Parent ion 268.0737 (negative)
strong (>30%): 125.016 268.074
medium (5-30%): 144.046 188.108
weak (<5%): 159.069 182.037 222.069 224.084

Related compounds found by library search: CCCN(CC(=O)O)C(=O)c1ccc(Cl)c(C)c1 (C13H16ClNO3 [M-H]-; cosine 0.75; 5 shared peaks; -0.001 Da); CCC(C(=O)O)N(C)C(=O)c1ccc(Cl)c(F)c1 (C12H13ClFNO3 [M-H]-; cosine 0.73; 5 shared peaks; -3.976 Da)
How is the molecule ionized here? [M-H]-
Formulas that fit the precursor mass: C9H14F3N3OS (0.0 ppm), C7H17ClN5O2P (+0.5 ppm), C13H16ClNO3 (-3.3 ppm); 10 CHNOPSFCl formulas within 5 ppm
Elemental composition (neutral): C13H16ClNO3
Can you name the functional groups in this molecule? carboxylic acid; amide; benzene ring; aryl chloride
SMILES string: C(=O)(O)C(CC)N(C)C(=O)c1ccc(C)cc1Cl
Give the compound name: 2-[1-(2-chloro-4-methylphenyl)-N-methylformamido]butanoic acid
Instrument: Orbitrap ID-X, MSn scans merged into one pseudo-MS2
CE: stepped or merged NCE 20/30/40/60
